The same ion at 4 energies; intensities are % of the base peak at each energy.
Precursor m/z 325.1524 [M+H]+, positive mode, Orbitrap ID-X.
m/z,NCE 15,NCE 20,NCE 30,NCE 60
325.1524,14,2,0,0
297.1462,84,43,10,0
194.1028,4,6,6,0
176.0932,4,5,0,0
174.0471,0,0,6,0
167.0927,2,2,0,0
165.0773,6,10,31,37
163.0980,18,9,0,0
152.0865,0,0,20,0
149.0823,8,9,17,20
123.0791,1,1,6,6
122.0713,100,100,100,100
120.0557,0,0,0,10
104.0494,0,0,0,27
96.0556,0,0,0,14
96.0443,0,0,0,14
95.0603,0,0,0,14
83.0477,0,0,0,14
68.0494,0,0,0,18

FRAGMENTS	165.0773 C7H9N4O+; 163.0980 C8H11N4+; 149.0823 C7H9N4+; 122.0713 C6H8N3+; 120.0557 C6H6N3+; 96.0556 C4H6N3+; 96.0443 C5H6NO+; 95.0603 C5H7N2+
FORMULA	C15H16N8O
SMILES	O=C(Cn1nnc(-c2ccccc2)n1)NC1CCc2ncnn2C1
NAME	2-(5-phenyl-2H-1,2,3,4-tetrazol-2-yl)-N-{5H,6H,7H,8H-[1,2,4]triazolo[1,5-a]pyridin-6-yl}acetamide
